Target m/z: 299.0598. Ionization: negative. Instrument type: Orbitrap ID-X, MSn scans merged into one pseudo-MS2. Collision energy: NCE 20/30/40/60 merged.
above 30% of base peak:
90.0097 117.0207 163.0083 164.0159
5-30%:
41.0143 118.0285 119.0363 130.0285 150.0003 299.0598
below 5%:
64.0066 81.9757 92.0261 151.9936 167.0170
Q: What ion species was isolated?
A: [M-H]-
Q: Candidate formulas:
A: C9H12F4N4OS (+0.9 ppm), C15H13N2O3P (+2.3 ppm), C14H12N4O2S (-3.4 ppm), C8H17ClN4O4S (+3.9 ppm), C15H18Cl2O2 (-4.4 ppm); 25 CHNOPSFCl formulas within 5 ppm
Q: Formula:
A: C14H12N4O2S
Q: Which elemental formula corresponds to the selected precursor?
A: C14H11N4O2S-
Q: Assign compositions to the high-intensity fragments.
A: 164.0159 C6H4N4S-, 163.0083 C6H3N4S-, 117.0207 C5HN4-
Q: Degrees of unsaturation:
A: 11
Q: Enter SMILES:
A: c1cc(C(=O)CSc2ncnc3nc[nH]c23)ccc1OC
